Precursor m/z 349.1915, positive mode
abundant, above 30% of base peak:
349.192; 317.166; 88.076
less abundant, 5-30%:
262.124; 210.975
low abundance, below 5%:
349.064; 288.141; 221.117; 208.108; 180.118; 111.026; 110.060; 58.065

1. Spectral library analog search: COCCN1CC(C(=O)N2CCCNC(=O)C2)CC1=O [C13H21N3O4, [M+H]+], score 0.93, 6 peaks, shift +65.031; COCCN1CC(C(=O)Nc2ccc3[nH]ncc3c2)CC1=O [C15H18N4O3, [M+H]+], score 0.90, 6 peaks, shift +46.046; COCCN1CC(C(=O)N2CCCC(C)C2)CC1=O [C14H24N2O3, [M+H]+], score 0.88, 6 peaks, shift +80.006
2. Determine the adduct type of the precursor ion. [M+H]+
3. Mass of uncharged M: 348.1849
4. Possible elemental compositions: C14H25F5N2O2 (+1.7 ppm), C19H25FN2O3 (-2.0 ppm), C12H22F2N8O2 (+2.4 ppm); 21 CHNOPSFCl formulas within 5 ppm
5. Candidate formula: C19H25FN2O3
6. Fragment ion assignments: 317.166 C18H22FN2O2+, 262.124 C15H17FNO2+, 88.076 C4H10NO+
7. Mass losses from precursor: CH4O (methanol) to 317.166
8. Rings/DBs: 8
9. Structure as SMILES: COCCN1CC(C(=O)N2CCCC2Cc2cccc(F)c2)CC1=O
10. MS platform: Orbitrap ID-X
11. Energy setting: NCE 20
